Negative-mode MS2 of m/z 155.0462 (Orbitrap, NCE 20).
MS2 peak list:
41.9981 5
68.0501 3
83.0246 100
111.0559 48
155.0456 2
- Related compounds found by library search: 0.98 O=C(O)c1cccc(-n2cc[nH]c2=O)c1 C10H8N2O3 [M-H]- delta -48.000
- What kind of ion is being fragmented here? [M-H]-
- Formula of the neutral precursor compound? C6H8N2O3
- Output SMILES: CCn1c(C(=O)O)c[nH]c1=O
